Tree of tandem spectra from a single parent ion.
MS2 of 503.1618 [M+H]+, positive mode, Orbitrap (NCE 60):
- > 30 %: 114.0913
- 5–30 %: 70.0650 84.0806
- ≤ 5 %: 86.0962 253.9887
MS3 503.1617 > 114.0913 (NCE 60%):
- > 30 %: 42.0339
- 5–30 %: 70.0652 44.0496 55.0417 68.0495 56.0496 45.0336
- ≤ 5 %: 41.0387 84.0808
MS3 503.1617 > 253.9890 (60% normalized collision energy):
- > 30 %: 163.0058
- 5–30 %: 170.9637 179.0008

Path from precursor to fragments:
C25H29Cl2N4O3+ -(C19H17Cl2N3O2)-> C6H12NO+
C25H29Cl2N4O3+ -(C15H23NO2)-> C10H6Cl2N3O+
formula: C25H28Cl2N4O3
smiles: CCCC(NC(=O)C(C#N)=Cc1nc(Cl)ccc1Cl)c1ccc(OCCN2CCOCC2)cc1
